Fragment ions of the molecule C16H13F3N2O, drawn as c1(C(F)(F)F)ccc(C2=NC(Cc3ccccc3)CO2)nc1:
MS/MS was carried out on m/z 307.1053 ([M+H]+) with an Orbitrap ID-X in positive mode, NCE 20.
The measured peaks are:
#peak_mz	Abundance	label
91.0540	132	C7H7+
105.0696	23	C8H9+
117.0696	711	C9H9+
173.0320	69	C7H4F3N2+
191.0425	105	C7H6F3N2O+
192.0264	32	C10H4F2NO+
307.1051	1000	C16H14F3N2O+
